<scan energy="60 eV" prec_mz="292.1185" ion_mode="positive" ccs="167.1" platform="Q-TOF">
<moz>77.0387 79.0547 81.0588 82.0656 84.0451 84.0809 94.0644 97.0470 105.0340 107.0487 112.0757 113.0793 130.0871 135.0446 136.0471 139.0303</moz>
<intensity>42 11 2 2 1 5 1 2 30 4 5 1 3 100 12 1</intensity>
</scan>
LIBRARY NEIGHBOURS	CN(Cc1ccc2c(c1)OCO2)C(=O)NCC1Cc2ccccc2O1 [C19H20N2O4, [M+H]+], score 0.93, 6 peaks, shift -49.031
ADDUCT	[M+H]+
NEUTRAL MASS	291.1107
FORMULA	C15H17NO5
FRAGMENTS	135.0446 C8H7O2+; 105.0340 C7H5O+; 77.0387 C6H5+
DIAGNOSTIC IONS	135.0446 = methylenedioxybenzyl or methoxybenzoyl; 107.0487 = hydroxybenzyl; 84.0809 = tetrahydropyridinium (piperidine type); 77.0387 = phenyl
GROUPS	carboxylic acid, amide, benzene ring, piperidine
SMILES	C1(C(=O)O)CCN(C(=O)Cc2ccc3c(c2)OCO3)CC1
